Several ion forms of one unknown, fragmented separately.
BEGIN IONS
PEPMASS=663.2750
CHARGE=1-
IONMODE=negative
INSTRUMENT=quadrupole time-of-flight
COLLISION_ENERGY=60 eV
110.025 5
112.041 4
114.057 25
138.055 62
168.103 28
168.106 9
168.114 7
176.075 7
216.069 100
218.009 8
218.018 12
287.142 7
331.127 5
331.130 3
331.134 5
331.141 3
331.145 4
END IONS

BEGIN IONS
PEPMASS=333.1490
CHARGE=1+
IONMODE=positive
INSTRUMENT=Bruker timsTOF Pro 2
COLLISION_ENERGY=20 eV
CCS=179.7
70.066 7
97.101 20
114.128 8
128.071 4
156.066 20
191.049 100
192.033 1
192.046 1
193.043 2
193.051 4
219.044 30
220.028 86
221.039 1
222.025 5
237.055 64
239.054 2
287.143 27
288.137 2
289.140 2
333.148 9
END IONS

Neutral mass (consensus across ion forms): 332.1411 from 663.2750 as [2M-H]-, 332.1417 from 333.1490 as [M+H]+
Q: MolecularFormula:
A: C14H24N2O5S
Q: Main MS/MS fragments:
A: from the [2M-H]- precursor, 216.069 C9H14NO3S-; 176.075 C7H14NO2S-; 138.055 C7H8NO2-; 114.057 C5H8NO2-; 110.025 C5H4NO2-
Q: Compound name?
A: 1-{2-[(4-methylcyclohexyl)sulfamoyl]acetyl}pyrrolidine-2-carboxylic acid
Q: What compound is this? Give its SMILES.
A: CC1CCC(NS(=O)(=O)CC(=O)N2CCCC2C(=O)O)CC1
